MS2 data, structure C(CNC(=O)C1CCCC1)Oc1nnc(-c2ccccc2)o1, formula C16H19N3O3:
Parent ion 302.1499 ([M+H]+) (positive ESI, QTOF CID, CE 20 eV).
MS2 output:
69.070/303 "C5H9+"
97.065/251 "C6H9O+"
105.034/149
162.103/78 "C9H12N3+"
189.066/51 "C10H9N2O2+"
206.093/999 "C10H12N3O2+"
284.140/37 "C16H18N3O2+"
302.150/135 "C16H20N3O3+"
